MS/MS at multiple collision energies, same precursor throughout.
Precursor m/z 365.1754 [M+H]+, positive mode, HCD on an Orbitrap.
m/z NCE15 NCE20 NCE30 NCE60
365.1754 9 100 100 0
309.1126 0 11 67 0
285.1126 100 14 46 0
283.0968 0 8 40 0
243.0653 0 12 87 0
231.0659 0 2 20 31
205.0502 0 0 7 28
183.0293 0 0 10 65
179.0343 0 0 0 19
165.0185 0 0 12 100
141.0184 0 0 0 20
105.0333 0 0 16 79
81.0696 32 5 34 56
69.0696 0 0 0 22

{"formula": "C23H24O4", "name": "Clusiacyclol A", "smiles": "CC12CCC3C1C(c1c(cc(O)c(C(=O)c4ccccc4)c1O)O2)C3(C)C"}
